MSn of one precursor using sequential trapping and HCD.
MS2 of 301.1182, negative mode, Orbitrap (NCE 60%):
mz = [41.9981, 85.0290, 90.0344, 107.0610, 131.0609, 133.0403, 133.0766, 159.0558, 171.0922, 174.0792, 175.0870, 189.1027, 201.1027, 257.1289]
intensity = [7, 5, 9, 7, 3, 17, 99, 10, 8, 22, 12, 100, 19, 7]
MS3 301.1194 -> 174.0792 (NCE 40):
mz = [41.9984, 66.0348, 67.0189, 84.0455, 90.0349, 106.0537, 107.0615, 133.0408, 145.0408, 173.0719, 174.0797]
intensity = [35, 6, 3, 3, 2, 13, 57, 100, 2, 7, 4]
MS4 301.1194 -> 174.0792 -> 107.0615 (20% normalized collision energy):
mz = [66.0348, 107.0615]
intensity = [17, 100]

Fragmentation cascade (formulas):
C16H17N2O4- -(C6H7O3)-> C10H10N2O- -(C4H3O)-> C6H7N2-
- Which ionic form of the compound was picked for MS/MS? [M-H]-
- Which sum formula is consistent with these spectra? C16H18N2O4
- Any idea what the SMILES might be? O=C1CCCCN1c1cccc(NC(=O)C2(C(=O)O)CC2)c1
